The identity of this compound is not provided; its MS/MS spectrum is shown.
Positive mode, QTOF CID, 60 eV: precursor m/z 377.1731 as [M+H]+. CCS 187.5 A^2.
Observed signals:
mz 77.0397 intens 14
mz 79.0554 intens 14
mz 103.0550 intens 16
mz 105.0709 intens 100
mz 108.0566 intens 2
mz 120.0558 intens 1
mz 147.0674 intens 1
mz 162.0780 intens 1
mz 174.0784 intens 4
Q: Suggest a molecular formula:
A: C20H20N6O2
Q: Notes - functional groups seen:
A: amide, lactam, benzene ring, pyrazole, pyrimidine
Q: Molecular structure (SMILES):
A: O=C(Nc1cnn(-c2ncccn2)c1)C1CCC(=O)N1Cc1ccc(C)cc1
